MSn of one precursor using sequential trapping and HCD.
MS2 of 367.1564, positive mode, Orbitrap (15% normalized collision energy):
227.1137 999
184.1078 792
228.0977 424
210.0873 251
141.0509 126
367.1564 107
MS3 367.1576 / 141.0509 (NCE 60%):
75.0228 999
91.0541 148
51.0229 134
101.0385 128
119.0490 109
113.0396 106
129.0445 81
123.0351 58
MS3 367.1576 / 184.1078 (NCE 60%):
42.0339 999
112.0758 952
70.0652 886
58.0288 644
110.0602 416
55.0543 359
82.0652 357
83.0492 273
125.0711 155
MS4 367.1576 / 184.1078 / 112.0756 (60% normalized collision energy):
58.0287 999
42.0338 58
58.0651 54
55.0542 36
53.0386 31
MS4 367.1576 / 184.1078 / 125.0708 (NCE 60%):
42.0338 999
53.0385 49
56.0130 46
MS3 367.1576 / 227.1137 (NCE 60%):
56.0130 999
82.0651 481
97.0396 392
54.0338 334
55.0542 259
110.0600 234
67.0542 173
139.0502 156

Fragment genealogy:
C17H21F2N4O3+, minus C9H14N4O3 gives C8H7F2+
C17H21F2N4O3+, minus C9H7F2NO gives C8H14N3O2+, minus C2H4N2O gives C6H10NO+
C17H21F2N4O3+, minus C9H7F2NO gives C8H14N3O2+, minus C2H5NO gives C6H9N2O+
C17H21F2N4O3+, minus C8H6F2 gives C9H15N4O3+
1. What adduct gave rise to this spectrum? [M+H]+
2. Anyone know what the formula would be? C17H20F2N4O3
3. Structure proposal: CC(NC(=O)N1CCC2(CC1)NC(=O)N(C)C2=O)c1cccc(F)c1F
